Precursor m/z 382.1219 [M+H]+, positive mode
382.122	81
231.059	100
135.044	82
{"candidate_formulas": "C20H19N3O3S (-0.2 ppm), C10H17F2N9O3S (+0.8 ppm), C15H22F3N3OS2 (-2.7 ppm); 62 CHNOPSFCl formulas within 5 ppm", "formula": "C20H19N3O3S", "rdbe": "13", "smiles": "Cc1ccccc1-n1ccnc1SCC(=O)NCc1ccc2c(c1)OCO2", "instrument": "Orbitrap ID-X", "collision_energy": "20% (normalized)"}
